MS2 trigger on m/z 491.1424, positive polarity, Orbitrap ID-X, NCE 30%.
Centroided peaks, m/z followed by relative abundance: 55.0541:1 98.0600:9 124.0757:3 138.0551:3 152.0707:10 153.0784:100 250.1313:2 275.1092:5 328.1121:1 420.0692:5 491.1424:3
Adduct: [M+H]+
Formula: C22H26N4O5S2
Neutral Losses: C4H9N (pyrrolidine) to 420.0692
Class: Sulfanilides
Smiles: c1cc(OC)cc(OC)c1NS(=O)(=O)c1cc(-c2nc(C)c(C(=O)N3CCCC3)s2)n(C)c1
